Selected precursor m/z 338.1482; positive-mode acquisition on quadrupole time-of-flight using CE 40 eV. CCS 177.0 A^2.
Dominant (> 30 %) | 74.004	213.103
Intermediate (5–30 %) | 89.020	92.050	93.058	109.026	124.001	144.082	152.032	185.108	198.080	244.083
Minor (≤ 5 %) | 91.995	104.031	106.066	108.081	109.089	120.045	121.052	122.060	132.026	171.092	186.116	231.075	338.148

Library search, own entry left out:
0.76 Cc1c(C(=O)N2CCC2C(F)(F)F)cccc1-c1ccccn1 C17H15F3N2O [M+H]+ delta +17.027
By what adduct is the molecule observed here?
[M+H]+
Possible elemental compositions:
C17H18F3N3O (+2.2 ppm), C14H19N5O5 (+6.8 ppm), C12H25ClN5O2P (-7.5 ppm), C10H23F3N3O4P (+9.2 ppm); 48 CHNOPSFCl formulas within 10 ppm
What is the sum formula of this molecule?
C17H18F3N3O
In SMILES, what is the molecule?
Cc1cc(C(=O)N2CCC2C(F)(F)F)c(C)n1Cc1ccncc1
